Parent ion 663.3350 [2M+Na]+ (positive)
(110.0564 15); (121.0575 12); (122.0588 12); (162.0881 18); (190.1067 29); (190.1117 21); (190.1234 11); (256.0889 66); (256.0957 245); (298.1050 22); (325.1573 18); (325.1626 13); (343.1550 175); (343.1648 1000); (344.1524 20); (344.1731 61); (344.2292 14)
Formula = C17H24N2O4
Precursor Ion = C34H48N4NaO8+
Smiles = CN(C)C(=O)CC1(O)CCCN(Cc2cccc3c2OCO3)C1
Name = 2-{1-[(1,3-dioxaindan-4-yl)methyl]-3-hydroxypiperidin-3-yl}-N,N-dimethylacetamide
Instrument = Bruker timsTOF Pro 2
Collision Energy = 60 eV
Ccs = 243.7
